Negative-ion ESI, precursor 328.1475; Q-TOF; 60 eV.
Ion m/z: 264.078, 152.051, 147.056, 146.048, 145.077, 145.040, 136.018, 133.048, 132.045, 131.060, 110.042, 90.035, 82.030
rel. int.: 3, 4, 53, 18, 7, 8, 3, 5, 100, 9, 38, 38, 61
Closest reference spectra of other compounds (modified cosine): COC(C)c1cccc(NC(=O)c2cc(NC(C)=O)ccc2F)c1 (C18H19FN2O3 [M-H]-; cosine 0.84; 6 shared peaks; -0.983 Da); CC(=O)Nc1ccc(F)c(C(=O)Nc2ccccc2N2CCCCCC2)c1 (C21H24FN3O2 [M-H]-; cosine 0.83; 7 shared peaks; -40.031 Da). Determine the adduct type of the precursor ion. [M-H]-. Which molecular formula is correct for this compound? C18H20FN3O2. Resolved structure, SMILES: CCNc1cc(C)ccc1NC(=O)c1cc(NC(C)=O)ccc1F. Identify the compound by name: 5-acetamido-N-[2-(ethylamino)-4-methylphenyl]-2-fluorobenzamide.
